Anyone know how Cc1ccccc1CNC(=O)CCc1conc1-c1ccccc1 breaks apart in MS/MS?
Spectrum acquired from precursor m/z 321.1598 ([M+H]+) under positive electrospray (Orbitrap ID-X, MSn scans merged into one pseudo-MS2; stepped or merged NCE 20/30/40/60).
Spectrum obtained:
**Big peaks (>30%)** 105.070 [C8H9+]
**Mid-size peaks (5-30%)** 51.023; 77.038 [C6H5+]; 79.054 [C6H7+]; 95.049; 103.054 [C8H7+]; 200.071 [C12H10NO2+]; 321.161 [C20H21N2O2+]
